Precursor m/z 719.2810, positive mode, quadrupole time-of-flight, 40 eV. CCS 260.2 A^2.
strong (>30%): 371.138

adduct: [2M+Na]+
formula: C21H20N2O3
